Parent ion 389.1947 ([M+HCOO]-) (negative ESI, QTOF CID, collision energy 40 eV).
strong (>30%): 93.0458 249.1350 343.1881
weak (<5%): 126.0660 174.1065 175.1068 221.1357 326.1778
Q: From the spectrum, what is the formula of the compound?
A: C17H24N6O2
Q: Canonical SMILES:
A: Cc1ncncc1C(=O)NC1CCCCC1Cc1nn(C)c(=O)n1C
